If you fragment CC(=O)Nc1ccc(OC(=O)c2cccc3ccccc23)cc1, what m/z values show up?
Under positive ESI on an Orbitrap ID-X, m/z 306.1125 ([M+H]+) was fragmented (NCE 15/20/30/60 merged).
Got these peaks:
S (> 30 %): 155.0488 | M (5–30 %): 105.0695, 128.0491, 145.0643, 146.0597, 174.0551, 306.1130 | W (≤ 5 %): 105.0330
